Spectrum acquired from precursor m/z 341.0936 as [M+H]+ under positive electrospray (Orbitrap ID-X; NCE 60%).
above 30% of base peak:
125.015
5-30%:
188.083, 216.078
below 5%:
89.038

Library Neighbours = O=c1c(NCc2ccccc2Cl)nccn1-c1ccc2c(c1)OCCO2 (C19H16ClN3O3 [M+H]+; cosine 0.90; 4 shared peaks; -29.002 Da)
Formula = C20H17ClO3
Fragments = 216.078 C13H12O3+, 188.083 C12H12O2+, 125.015 C7H6Cl+
Diagnostic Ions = 125.015 = chlorobenzyl
Rdbe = 12
Smiles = O=c1oc2cc(OCc3ccccc3Cl)ccc2c2c1CCCC2
